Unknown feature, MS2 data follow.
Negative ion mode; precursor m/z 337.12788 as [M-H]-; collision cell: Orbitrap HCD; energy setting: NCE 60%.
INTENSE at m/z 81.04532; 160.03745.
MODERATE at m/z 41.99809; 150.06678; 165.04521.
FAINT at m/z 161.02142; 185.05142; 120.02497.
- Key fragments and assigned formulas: 160.03745 C7H5F3N-, 150.06678 C7H8N3O-, 81.04532 C4H5N2-, 41.99809 CNO-
- Note: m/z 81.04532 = C4H5N2-
- Proposed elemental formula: C16H17F3N4O
- Note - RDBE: 9
- Functional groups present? amide, aniline nitrogen, benzene ring, piperazine, imidazole, trifluoromethyl
- Candidate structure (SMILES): c1(C)ncc(C(=O)N2CCN(c3cccc(C(F)(F)F)c3)CC2)[nH]1
- Exam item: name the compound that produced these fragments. 1-(2-methyl-1H-imidazole-4-carbonyl)-4-[3-(trifluoromethyl)phenyl]piperazine
